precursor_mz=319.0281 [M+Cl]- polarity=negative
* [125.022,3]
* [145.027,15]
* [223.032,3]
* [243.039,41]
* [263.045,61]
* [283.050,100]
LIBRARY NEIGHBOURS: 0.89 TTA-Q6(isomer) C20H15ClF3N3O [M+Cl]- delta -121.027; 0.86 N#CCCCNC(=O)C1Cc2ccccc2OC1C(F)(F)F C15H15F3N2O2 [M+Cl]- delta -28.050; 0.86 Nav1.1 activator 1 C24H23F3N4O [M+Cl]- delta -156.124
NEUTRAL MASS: 284.0573
FORMULA: C13H8F4N2O
FRAGMENTS: 283.050 C13H7F4N2O-; 263.045 C13H6F3N2O-; 243.039 C13H5F2N2O-; 145.027 C7H4F3-
SMILES: O=C(Cc1cc(F)c(F)cc1F)Nc1ccncc1F
INSTRUMENT: Bruker timsTOF Pro 2
COLLISION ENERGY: 20 eV
